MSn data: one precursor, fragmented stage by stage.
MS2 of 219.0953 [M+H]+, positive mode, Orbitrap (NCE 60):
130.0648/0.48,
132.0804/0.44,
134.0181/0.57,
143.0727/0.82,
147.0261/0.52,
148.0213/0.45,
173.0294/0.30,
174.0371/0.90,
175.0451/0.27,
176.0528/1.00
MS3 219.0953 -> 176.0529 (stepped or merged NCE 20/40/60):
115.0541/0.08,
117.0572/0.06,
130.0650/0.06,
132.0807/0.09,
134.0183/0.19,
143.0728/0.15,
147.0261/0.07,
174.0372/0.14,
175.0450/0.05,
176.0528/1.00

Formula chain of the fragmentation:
C12H15N2S+ -(C2H5N)-> C10H10NS+
Q: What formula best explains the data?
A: C12H14N2S
Q: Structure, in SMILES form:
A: c1cc(N2CCNCC2)c2ccsc2c1
Q: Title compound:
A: 1-(Benzo[b]thiophen-4-yl)piperazine
